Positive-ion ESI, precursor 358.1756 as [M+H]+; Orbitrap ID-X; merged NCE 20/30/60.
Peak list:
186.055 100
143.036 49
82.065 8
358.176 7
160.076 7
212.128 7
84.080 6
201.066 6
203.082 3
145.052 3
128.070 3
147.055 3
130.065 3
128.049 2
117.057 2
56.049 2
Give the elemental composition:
C19H23N3O4
Which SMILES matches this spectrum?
CCOC(=O)N1CCC(NC(=O)c2c(OC)cnc3ccccc23)CC1
